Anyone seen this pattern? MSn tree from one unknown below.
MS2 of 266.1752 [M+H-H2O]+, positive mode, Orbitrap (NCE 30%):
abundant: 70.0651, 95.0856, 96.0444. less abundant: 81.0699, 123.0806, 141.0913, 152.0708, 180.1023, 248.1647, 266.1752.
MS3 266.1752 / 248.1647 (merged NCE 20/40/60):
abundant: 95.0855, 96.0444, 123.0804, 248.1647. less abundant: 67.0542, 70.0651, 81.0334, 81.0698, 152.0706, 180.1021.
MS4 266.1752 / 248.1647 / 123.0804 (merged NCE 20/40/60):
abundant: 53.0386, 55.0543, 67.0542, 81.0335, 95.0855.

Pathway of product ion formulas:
C15H24NO3+, minus H2O gives C15H22NO2+, minus C7H11NO gives C8H11O+
{"formula": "C15H25NO4", "class": "Organic oxygen compounds > Organooxygen compounds > Carbonyl compounds", "smiles": "CC(C(=O)CCCCC(O)C(C)O)C(=O)N1C=CCC1"}
